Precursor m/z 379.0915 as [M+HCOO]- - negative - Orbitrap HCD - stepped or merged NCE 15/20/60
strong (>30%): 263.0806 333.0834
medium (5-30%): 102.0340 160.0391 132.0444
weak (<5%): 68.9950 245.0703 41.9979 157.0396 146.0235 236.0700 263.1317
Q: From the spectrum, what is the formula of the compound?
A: C17H13F3N2O2
Q: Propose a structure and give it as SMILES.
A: N#Cc1cccc(C(=O)NCC(O)(c2ccccc2)C(F)(F)F)c1
